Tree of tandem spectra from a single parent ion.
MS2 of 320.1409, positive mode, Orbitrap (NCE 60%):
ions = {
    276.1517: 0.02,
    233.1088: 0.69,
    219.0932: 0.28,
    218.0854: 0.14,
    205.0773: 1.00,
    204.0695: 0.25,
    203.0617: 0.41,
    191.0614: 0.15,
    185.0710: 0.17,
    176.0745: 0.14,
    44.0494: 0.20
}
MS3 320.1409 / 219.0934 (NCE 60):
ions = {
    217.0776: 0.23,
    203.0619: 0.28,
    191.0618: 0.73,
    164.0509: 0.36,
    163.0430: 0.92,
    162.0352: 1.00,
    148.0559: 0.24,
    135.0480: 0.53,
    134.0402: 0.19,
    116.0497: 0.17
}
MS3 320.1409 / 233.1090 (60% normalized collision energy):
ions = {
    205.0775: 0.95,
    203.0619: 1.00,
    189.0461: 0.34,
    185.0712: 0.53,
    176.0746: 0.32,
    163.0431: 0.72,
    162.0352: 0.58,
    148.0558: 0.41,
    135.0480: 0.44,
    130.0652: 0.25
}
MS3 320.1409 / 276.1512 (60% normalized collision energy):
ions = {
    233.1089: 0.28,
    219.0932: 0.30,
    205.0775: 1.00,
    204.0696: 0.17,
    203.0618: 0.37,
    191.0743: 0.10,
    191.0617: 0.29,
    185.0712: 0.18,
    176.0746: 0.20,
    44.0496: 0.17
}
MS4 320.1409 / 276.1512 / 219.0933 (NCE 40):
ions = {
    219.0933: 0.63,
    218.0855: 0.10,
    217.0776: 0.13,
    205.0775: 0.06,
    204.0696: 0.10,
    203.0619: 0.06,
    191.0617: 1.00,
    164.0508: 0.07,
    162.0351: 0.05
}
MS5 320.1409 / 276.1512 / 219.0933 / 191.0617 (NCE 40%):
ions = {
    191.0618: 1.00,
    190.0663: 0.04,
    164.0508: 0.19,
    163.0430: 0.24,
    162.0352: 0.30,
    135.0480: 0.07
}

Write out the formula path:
C16H19FN3O3+, minus C4H7NO2 gives C12H12FN2O+
C16H19FN3O3+, minus C3H5NO2 gives C13H14FN2O+
C16H19FN3O3+, minus CO2 gives C15H19FN3O+, minus C3H7N gives C12H12FN2O+, minus C2H4 gives C10H8FN2O+
- Ion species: [M+H]+
- Provide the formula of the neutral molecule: C16H18FN3O3
- What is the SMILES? CCn1cc(C(=O)O)c(=O)c2cc(F)c(N3CCNCC3)cc21
- What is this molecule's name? norfloxacin
